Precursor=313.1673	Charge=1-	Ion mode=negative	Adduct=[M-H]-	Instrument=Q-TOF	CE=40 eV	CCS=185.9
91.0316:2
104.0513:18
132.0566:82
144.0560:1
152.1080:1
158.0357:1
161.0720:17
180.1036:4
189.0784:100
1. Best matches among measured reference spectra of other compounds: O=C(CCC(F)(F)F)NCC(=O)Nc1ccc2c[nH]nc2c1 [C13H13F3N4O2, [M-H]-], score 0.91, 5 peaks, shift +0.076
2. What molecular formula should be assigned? C17H22N4O2
3. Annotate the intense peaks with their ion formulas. 189.0784 C9H9N4O-, 180.1036 C10H14NO2-, 132.0566 C7H6N3-
4. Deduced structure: O=C(CCC1CCCC1)NCC(=O)Nc1ccc2c[nH]nc2c1
5. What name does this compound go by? 3-cyclopentyl-N-{[(2H-indazol-6-yl)carbamoyl]methyl}propanamide
